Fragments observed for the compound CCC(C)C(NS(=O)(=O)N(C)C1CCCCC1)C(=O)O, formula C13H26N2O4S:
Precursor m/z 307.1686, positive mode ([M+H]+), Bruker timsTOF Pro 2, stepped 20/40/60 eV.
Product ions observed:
67.0550 2
69.0697 3
81.0701 2
83.0864 4
86.0968 21
93.9971 9
123.0231 25
132.1019 2
179.0853 100
225.0908 11
250.0810 2
CCS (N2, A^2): 169.1
